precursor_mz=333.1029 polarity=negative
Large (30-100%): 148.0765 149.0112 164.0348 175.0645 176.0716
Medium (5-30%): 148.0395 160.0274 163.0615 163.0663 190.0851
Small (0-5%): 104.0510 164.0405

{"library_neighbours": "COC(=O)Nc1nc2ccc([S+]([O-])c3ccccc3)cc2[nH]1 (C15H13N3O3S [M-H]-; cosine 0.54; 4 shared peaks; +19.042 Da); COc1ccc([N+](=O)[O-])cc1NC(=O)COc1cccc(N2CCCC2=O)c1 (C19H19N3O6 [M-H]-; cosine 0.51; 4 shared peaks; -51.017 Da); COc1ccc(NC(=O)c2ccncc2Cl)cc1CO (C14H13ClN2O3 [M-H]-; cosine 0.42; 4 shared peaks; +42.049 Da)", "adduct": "[M-H]-", "formula": "C15H18N4O3S", "smiles": "COc1ccc(C2CCCN2C(=O)Nc2nncs2)cc1OC", "instrument": "Bruker timsTOF Pro 2", "collision_energy": "60 eV", "ccs": "180.7"}
